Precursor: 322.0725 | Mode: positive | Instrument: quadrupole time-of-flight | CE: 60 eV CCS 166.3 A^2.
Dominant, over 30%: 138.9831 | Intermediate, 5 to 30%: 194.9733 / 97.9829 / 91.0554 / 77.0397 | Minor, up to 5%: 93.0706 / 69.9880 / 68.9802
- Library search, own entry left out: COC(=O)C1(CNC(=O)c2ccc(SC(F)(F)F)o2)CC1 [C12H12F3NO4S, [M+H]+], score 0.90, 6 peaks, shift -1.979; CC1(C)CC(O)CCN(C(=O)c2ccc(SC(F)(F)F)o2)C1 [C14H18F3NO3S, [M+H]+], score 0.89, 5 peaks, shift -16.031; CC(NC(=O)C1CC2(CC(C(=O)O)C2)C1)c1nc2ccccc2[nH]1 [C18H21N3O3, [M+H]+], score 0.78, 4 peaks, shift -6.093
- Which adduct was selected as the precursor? [M+H]+
- Determine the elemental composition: C13H14F3NO3S
- Which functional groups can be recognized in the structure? amide; alcohol; thioether; piperidine; pyrrolidine; furan; trifluoromethyl
- Structure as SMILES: O=C(c1ccc(SC(F)(F)F)o1)N1C2CCC1CC(O)C2
